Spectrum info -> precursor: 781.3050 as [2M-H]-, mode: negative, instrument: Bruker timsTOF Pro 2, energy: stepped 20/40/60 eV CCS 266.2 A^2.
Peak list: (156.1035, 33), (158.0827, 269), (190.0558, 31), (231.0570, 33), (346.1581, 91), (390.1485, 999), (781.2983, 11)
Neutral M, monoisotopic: 391.1543. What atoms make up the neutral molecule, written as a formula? C19H22FN3O5. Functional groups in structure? carboxylic acid, amide, benzene ring, aryl fluoride. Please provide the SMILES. Cc1ccc(-c2noc(CCC(=O)N(CC(=O)O)C3CCOCC3)n2)cc1F.
